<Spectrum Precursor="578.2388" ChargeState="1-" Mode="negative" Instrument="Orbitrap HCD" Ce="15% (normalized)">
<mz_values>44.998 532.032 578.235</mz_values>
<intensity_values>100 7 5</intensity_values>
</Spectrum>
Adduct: [M+HCOO]-
Candidate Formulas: C24H38ClF2N5O2S (+0.6 ppm), C30H30F3N5O (+0.7 ppm), C23H38F2N5O3PS (+0.9 ppm), C29H35ClF3N3O (-2.8 ppm); 137 CHNOPSFCl formulas within 5 ppm
Formula: C30H30F3N5O
Smiles: CNC(=O)CCc1cc(-c2ccc(-c3ccc(C(F)(F)F)cc3)cc2)nn1-c1ccc(N2CCNCC2)cc1
Name: ILK-IN-2
